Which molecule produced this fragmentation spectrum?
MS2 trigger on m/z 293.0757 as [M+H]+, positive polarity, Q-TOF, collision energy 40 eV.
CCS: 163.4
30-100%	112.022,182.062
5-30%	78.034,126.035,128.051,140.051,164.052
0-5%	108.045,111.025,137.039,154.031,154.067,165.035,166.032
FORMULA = C14H13FN2O2S
SMILES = O=C(CCSc1ccccn1)Nc1ccc(O)cc1F
